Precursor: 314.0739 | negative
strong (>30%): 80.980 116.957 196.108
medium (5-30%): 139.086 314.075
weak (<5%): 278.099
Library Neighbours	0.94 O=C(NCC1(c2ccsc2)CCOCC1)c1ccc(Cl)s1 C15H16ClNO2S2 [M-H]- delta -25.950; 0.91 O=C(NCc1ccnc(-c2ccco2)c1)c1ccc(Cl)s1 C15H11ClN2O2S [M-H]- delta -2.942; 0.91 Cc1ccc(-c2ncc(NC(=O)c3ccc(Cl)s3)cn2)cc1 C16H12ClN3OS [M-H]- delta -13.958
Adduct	[M-H]-
Neutral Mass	315.0808
Formula	C13H18ClN3O2S
Groups	amide, tertiary amine, piperidine, thiophene, aryl chloride
Smiles	CNC(=O)CN1CCC(NC(=O)c2ccc(Cl)s2)CC1
Instrument	Bruker timsTOF Pro 2
Collision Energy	20/40/60 eV combined
Ccs	179.2
